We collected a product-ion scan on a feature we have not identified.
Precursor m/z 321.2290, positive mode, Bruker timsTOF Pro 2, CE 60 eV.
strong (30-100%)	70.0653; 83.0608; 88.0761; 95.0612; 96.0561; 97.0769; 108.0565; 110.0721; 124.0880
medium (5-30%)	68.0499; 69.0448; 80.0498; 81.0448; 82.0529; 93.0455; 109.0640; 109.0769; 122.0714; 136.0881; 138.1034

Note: [M+H]+ assumed; M = 321.2290 - 1.0073 = 320.2217 Da.
formula_candidates=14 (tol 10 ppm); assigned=C17H28N4O2; error=+1.6 ppm; rdbe=6
How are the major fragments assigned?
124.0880 C6H10N3+, loss of C11H19NO2
108.0565 C5H6N3+, loss of C12H23NO2
96.0561 C4H6N3+, loss of C13H23NO2
95.0612 C5H7N2+, loss of C12H22N2O2
88.0761 C4H10NO+, loss of C13H19N3O
83.0608 C4H7N2+, loss of C13H22N2O2
70.0653 C4H8N+, loss of C13H21N3O2
So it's Cn1cc(N2CCN(CCOC3CCCCCC3)CC2=O)cn1, which fits C17H28N4O2.
